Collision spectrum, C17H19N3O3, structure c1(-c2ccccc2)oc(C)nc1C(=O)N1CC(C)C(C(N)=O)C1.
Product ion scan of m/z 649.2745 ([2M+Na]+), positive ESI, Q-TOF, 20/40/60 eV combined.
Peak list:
Big peaks, over 30% | 336.1316 [C17H19N3NaO3+]
Mid-size peaks, 5 to 30% | 186.0543 [C11H8NO2+]	218.1286
Small peaks, up to 5% | 123.0550 [C6H7N2O+]
CCS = 254.4
